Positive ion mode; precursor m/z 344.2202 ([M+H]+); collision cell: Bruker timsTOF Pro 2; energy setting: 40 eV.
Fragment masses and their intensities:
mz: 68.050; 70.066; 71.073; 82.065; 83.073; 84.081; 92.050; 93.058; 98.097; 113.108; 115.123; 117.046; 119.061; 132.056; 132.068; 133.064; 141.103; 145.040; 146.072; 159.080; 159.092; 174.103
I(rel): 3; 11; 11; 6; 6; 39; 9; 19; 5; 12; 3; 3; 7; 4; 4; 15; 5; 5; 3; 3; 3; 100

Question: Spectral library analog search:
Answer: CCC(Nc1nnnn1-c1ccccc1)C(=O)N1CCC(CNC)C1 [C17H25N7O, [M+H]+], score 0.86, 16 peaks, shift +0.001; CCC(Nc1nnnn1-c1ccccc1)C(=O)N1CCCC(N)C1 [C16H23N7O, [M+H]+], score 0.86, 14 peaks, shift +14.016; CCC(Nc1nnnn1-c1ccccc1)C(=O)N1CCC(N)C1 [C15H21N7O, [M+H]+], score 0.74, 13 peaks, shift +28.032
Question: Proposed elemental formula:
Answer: C17H25N7O
Question: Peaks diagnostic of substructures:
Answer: 84.081 = tetrahydropyridinium (piperidine type)
Question: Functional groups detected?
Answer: amide, secondary amine, benzene ring, piperidine
Question: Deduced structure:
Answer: CCC(Nc1nnnn1-c1ccccc1)C(=O)N1CCCC(NC)C1
